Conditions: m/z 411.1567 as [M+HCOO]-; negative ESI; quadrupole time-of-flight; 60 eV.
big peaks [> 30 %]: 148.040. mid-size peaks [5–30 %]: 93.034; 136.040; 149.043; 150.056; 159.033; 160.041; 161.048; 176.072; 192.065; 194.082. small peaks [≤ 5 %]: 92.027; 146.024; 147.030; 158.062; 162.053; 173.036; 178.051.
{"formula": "C21H22N2O4", "smiles": "Cc1ccccc1-c1cnc(COc2cccc(C(=O)NCC(C)O)c2)o1", "name": "N-(2-hydroxypropyl)-3-{[5-(2-methylphenyl)-1,3-oxazol-2-yl]methoxy}benzamide"}
